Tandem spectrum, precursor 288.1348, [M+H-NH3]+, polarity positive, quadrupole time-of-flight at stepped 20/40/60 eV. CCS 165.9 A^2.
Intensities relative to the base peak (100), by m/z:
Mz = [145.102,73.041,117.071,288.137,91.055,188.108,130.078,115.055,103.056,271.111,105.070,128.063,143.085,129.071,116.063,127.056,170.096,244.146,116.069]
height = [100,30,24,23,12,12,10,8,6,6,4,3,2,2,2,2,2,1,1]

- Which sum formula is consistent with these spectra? C15H20N4O3
- Top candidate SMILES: NC(=O)C(NC(=O)NCC1CCCc2ccccc21)C(N)=O
- What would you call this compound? 2-({[(1,2,3,4-tetrahydronaphthalen-1-yl)methyl]carbamoyl}amino)propanediamide
